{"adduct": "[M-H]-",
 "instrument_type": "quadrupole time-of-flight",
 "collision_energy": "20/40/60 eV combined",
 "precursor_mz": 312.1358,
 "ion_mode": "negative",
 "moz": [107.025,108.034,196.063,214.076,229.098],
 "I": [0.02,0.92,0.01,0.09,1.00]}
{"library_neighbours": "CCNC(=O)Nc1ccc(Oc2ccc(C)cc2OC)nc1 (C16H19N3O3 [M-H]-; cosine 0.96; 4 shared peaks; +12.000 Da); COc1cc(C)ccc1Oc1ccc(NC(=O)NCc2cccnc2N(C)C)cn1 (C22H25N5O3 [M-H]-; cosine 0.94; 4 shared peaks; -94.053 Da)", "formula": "C17H19N3O3", "fragments": "229.098 C13H13N2O2-; 214.076 C12H10N2O2-; 108.034 C5H4N2O-", "smiles": "C=CCNC(=O)Nc1ccc(Oc2ccc(C)cc2OC)nc1", "name": "1-[6-(2-methoxy-4-methylphenoxy)pyridin-3-yl]-3-(prop-2-en-1-yl)urea"}
